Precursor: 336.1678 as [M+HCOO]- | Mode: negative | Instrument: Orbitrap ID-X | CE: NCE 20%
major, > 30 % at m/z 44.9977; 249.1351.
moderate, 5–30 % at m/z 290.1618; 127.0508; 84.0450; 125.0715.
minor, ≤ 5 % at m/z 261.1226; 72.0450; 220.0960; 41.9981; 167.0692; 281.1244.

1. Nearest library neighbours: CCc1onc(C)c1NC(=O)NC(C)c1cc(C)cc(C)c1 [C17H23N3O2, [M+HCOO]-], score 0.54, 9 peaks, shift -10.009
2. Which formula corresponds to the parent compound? C14H21N5O2
3. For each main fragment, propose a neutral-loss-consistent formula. 290.1618 C14H20N5O2-, 127.0508 C5H7N2O2-, 125.0715 C6H9N2O-, 84.0450 C4H6NO-
4. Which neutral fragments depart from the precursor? CH2O2 (formic acid from the adduct) to 290.1618
5. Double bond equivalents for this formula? 7
6. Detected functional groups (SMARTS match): urea, pyrazole
7. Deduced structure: CCc1onc(C)c1NC(=O)NCc1c(C)nn(C)c1C
